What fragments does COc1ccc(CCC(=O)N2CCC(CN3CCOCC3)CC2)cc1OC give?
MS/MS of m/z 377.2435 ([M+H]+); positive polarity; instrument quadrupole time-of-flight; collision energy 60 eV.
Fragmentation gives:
over 30%: 98.0970 [C6H12N+]; 151.0762 [C9H11O2+]
5 to 30%: 107.0498 [C7H7O+]; 135.0451 [C8H7O2+]
up to 5%: 91.0557 [C7H7+]; 136.0524 [C8H8O2+]
Collision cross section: 182.0
